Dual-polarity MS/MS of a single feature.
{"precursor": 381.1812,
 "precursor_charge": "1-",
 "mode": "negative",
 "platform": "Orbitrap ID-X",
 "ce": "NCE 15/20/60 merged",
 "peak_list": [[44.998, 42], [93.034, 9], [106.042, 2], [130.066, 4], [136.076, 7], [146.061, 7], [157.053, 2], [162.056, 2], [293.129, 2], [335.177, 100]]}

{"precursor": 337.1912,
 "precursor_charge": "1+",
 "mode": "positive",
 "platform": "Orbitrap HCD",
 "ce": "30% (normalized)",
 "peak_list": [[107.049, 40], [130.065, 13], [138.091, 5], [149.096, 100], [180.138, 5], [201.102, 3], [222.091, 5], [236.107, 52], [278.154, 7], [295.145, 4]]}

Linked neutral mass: 336.1830 from 381.1812 as [M+HCOO]-, 336.1839 from 337.1912 as [M+H]+
- Suggest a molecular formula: C21H24N2O2
- Fragmentation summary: from the [M+HCOO]- precursor, 335.177 C21H23N2O2-, 146.061 C9H8NO-, 136.076 C8H10NO-, 130.066 C9H8N-, 93.034 C6H5O-
- In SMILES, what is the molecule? CC(C)Oc1cccc(CN(C)C(=O)Cc2c[nH]c3ccccc23)c1
